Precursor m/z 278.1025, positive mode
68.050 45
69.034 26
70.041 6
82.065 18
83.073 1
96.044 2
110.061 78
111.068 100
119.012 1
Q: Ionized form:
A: [M+H]+
Q: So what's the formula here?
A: C14H15NO5
Q: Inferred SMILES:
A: COc1cc(C(=O)O)ccc1OCc1nc(C)c(C)o1
Q: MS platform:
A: Bruker timsTOF Pro 2
Q: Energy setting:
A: 60 eV
Q: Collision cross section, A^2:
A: 162.5
